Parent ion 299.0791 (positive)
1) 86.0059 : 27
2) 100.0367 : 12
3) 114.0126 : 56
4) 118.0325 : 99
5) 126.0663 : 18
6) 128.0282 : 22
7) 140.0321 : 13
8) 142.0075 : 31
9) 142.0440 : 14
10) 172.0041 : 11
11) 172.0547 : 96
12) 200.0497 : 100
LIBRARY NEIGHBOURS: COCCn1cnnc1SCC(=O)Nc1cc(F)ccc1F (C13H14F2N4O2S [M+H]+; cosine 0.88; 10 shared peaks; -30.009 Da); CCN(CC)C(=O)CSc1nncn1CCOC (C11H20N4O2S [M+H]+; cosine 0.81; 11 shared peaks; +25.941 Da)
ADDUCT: [M+H]+
CANDIDATE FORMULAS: C9H13F3N4O2S (+2.3 ppm), C11H20ClFN2S2 (-7.5 ppm), C11H12ClFN6O (-9.0 ppm); 53 CHNOPSFCl formulas within 10 ppm
FORMULA: C9H13F3N4O2S
FRAGMENTS: 200.0497 C7H10N3O2S+; 172.0041 C4H5F3NOS+; 142.0075 C4H4N3OS+; 140.0321 C4H5F3NO+; 128.0282 C4H6N3S+; 126.0663 C5H8N3O+; 100.0367 C2H5F3N+; 86.0059 C3H4NS+
RDBE: 4
GROUPS: amide; methoxy; thioether; trifluoromethyl
SMILES: COCCn1cnnc1SCC(=O)NCC(F)(F)F
INSTRUMENT: Bruker timsTOF Pro 2
COLLISION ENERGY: 40 eV
CCS: 160.3
